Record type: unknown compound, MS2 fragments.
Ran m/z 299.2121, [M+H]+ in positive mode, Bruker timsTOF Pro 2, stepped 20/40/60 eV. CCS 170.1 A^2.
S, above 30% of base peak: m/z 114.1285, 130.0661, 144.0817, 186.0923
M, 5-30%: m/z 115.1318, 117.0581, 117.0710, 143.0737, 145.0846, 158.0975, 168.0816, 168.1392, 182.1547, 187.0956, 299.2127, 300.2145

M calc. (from [M+H]+): 299.2121 - 1.0073 = 298.2048 Da
Only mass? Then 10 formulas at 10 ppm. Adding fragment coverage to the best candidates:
C11H28ClFN6 +0.1 ppm, 51%
C19H26N2O +1.0 ppm, 91%
C9H24F2N8O +2.4 ppm, 67%
C14H26F4N2 +5.4 ppm, 51%
C12H23FN8 +6.2 ppm, 38%
Assigning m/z 168.1392 as C10H18NO+ works for C19H26N2O; the same peak has no subformula in C9H24F2N8O.
Most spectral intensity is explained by C19H26N2O; it sits at +1.0 ppm with RDBE 8.
Subformula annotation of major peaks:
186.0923 C12H12NO+, loss of C7H15N
182.1547 C11H20NO+, loss of C8H7N
168.1392 C10H18NO+, loss of C9H9N
168.0816 C12H10N+, loss of C7H17NO
158.0975 C11H12N+, loss of C8H15NO
144.0817 C10H10N+, loss of C9H17NO
143.0737 C10H9N+, loss of C9H18NO
130.0661 C9H8N+, loss of C10H19NO; indolylmethyl (quinolinium)
114.1285 C7H16N+, loss of C12H11NO
Everything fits 1-(3,5-dimethylpiperidin-1-yl)-4-(1H-indol-3-yl)butan-1-one, C19H26N2O, SMILES CC1CC(C)CN(C(=O)CCCc2c[nH]c3ccccc23)C1.
